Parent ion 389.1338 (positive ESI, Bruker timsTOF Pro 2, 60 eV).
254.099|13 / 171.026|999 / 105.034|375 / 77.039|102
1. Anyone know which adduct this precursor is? [M+H]+
2. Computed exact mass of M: 388.1268
3. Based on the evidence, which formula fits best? C17H22F2N2O4S
4. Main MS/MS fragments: 171.026 C8H5F2O2+, 105.034 C7H5O+, 77.039 C6H5+
5. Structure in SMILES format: C1CN(C2CCN(Cc3cccc4c3OC(F)(F)O4)CC2)CCS1(=O)=O
